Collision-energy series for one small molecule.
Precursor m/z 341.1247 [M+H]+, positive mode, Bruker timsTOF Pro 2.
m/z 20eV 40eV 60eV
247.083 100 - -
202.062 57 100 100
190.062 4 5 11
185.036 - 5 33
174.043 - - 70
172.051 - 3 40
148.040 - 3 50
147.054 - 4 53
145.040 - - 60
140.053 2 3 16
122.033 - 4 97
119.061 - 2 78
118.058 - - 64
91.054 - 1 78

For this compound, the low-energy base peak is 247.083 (C11H11N4O3+) and the high-energy base peak is 202.062 (C10H8N3O2+).
- For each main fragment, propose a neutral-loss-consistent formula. 247.083 C11H11N4O3+, 202.062 C10H8N3O2+, 190.062 C9H8N3O2+, 185.036 C10H5N2O2+, 174.043 C9H6N2O2+, 172.051 C9H6N3O+, 91.054 C7H7+
- Anyone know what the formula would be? C17H16N4O4
- Predicted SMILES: c1cc(NC(=O)c2occc2COc2ccccc2)nn1CC(N)=O
